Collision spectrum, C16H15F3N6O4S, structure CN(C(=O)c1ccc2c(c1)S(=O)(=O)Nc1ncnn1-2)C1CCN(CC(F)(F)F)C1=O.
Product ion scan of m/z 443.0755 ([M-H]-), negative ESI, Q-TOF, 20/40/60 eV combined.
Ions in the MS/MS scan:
147.9863 (2), 156.0441 (27), 212.0575 (7), 214.0734 (11), 304.0896 (2), 355.1013 (6), 359.1066 (7), 379.1127 (24), 443.0762 (100)
